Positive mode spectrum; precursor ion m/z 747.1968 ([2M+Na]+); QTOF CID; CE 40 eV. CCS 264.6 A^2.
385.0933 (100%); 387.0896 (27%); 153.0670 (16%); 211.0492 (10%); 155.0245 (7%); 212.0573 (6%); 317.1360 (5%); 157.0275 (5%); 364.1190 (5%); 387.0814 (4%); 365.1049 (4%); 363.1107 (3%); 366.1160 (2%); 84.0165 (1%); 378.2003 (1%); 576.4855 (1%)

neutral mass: 362.1033
formula: C18H19ClN2O4
smiles: CCC(NC(=O)c1cc(C2CC2)on1)(C(=O)OC)c1ccc(Cl)cc1
